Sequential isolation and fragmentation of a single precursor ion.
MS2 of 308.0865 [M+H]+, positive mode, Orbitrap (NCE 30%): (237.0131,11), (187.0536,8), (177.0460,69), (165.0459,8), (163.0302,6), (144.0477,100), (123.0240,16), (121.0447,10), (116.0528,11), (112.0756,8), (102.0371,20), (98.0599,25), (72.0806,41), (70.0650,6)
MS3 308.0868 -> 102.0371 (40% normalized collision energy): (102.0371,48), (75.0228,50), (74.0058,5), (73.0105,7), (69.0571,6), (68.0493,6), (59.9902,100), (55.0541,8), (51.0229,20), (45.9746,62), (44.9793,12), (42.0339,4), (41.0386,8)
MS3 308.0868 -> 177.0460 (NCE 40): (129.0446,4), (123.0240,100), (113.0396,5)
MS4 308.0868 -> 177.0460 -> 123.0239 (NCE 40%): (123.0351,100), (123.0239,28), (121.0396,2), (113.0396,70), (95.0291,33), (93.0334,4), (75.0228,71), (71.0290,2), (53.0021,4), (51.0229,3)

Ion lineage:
C14H15FN3O2S+ -(C10H7FN2O2)-> C4H8NS+
MolecularFormula: C14H14FN3O2S
Structure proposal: n1nc(-c2ccccc2F)oc1SCC(=O)N1CCCC1
